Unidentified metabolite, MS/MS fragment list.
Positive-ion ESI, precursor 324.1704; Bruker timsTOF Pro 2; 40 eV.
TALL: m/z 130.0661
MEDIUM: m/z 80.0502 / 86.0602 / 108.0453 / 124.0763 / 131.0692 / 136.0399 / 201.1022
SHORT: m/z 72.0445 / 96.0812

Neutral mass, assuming [M+H]+: 324.1704 - 1.0073 = 323.1631 Da.
10 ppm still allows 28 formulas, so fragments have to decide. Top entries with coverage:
C19H21N3O2 -0.8 ppm, 100%
C12H18FN9O +4.0 ppm, 100%
C16H22FN3O3 -4.3 ppm, 100%
Equal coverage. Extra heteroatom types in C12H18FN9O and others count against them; C19H21N3O2 stands (-0.8 ppm, RDBE 11).
Explaining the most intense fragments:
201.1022 C12H13N2O+, loss of C7H9NO
130.0661 C9H8N+, loss of C10H14N2O2; indolylmethyl (quinolinium)
124.0763 C7H10NO+, loss of C12H12N2O
108.0453 C6H6NO+, loss of C13H16N2O
86.0602 C4H8NO+, loss of C15H14N2O
Here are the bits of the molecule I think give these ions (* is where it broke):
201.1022 *CCN(*)C(=O)Cc1c[nH]c2ccccc12
130.0661 *Cc1c[nH]c2ccccc12
124.0763 *OCC(*)c1cccn1C
86.0602 *C1COCCN1*
Formula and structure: C19H21N3O2; Cn1cccc1C1COCCN1C(=O)Cc1c[nH]c2ccccc12
